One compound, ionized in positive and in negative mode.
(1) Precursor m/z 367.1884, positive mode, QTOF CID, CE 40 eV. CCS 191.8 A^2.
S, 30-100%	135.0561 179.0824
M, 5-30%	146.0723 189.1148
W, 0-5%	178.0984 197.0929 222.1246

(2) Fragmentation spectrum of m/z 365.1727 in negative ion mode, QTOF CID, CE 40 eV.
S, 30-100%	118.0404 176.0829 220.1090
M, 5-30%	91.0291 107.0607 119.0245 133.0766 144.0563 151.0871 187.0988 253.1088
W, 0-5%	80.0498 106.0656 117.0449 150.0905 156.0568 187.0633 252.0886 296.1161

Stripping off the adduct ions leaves 366.1811 from 367.1884 as [M+H]+, 366.1800 from 365.1727 as [M-H]-.
FORMULA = C19H22N6O2
FRAGMENTS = from the [M-H]- precursor, 220.1090 C11H14N3O2-; 176.0829 C9H10N3O-; 133.0766 C8H9N2-; 118.0404 C6H4N3-; 107.0607 C6H7N2-
SMILES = CC1Cc2c(C(=O)N3CCN(c4cc(C#N)ccn4)CC3)n[nH]c2C(C)O1
